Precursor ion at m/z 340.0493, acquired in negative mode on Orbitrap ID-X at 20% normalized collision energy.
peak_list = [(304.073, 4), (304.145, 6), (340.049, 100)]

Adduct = [M-H]-
Formula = C17H12ClN3O3
Precursor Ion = C17H11ClN3O3-
Fragments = 304.073 C17H10N3O3-
Neutral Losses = ClH (hydrogen chloride) to 304.073
Smiles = O=C(Nc1ccc(NC(=O)c2ccco2)c(Cl)c1)c1cccnc1
